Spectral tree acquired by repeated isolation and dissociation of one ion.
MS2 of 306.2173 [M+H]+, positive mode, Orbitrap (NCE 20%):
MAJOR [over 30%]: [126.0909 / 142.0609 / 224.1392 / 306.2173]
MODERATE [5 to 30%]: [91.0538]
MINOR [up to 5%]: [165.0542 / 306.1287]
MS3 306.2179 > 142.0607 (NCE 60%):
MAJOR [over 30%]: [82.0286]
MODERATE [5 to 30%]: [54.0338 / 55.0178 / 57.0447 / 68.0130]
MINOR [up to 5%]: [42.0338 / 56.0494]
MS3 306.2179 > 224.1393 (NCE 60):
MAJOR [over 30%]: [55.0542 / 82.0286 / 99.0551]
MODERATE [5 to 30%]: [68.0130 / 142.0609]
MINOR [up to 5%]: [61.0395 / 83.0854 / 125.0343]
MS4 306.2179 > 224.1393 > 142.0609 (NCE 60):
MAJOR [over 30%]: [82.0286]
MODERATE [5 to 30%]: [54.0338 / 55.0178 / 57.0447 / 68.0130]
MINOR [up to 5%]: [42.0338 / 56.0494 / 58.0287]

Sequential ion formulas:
C17H28N3O2+ -(C12H20)-> C5H8N3O2+
C17H28N3O2+ -(C6H10)-> C11H18N3O2+ -(C6H10)-> C5H8N3O2+
1. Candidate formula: C17H27N3O2
2. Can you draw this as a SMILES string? CNc1cc(=O)n(C2CCCCC2)c(=O)n1C1CCCCC1
3. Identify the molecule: 1,3-dicyclohexyl-6-(methylamino)-2,4(1H,3H)-pyrimidinedione
